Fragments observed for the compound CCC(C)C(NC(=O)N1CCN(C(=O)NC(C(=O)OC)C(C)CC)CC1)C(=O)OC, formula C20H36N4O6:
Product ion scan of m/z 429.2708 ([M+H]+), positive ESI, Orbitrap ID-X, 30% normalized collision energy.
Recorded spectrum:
87.0915   100 C4H11N2+
113.0707   19 C5H9N2O+
198.1599   5 C10H20N3O+
224.1394   2 C11H18N3O2+
256.1652   4 C12H22N3O3+
309.2284   6 C16H29N4O2+
337.2232   2 C17H29N4O3+
